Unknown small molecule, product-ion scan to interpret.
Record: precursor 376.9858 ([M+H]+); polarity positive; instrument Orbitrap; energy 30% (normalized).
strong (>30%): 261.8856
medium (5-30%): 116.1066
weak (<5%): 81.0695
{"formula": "C13H18Br2N2O", "smiles": "Nc1c(Br)cc(Br)cc1CNC1CCC(O)CC1"}
